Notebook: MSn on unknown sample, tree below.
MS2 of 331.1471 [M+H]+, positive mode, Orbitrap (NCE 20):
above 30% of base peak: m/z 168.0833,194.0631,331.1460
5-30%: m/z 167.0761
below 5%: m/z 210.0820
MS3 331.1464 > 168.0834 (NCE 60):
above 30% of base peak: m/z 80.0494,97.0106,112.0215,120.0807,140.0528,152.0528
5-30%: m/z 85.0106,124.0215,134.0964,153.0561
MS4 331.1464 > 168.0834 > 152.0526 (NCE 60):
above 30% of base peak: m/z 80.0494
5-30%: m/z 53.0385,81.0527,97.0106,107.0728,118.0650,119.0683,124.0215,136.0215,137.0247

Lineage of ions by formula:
C18H23N2O2S+ -(C9H9NO2)-> C9H14NS+ -(CH4)-> C8H10NS+
Q: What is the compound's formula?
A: C18H22N2O2S
Q: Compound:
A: 7-ETHYL-N-[(3-METHOXYPHENYL)METHYL]-4H,5H,6H,7H-THIENO[2,3-B]PYRIDINE-2-CARBOXAMIDE
Q: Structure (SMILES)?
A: CCN1CCCc2cc(C(=O)NCc3cccc(OC)c3)sc21
